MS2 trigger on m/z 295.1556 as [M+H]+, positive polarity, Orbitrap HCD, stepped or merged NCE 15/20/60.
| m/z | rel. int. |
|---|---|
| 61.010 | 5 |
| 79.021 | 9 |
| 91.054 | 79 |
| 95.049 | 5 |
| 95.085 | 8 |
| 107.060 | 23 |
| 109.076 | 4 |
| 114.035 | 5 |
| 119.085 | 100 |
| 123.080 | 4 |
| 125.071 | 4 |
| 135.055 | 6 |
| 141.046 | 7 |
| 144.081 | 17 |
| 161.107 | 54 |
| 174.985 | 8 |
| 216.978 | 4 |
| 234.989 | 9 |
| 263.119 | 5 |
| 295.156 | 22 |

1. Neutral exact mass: 294.1481
2. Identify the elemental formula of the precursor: C17H19N4O+
3. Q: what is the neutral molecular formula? C17H18N4O
4. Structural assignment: CC(c1cnccn1)c1nc(C(C)(C)c2ccccc2)no1
